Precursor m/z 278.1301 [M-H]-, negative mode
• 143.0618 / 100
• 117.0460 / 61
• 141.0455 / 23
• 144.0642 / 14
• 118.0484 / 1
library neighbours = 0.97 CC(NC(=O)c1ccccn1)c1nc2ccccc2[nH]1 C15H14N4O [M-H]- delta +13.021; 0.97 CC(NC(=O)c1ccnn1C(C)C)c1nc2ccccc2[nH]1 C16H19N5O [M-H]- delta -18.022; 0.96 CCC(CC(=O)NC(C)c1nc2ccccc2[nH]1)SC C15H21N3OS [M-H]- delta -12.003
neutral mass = 279.1372
formula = C17H17N3O
smiles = Cc1ccc(C(=O)NC(C)c2nc3ccccc3[nH]2)cc1
instrument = Bruker timsTOF Pro 2
collision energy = 60 eV
ccs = 173.4
